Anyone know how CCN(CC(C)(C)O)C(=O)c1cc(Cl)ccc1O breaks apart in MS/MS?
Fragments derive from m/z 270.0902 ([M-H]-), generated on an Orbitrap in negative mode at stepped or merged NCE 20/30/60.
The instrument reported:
91.019[24](C6H3O-) 126.996[564](C6H4ClO-) 170.985[432] 183.009[34] 198.032[72](C9H9ClNO2-) 212.048[246](C10H11ClNO2-) 252.079[26](C13H15ClNO2-) 270.089[999](C13H17ClNO3-)
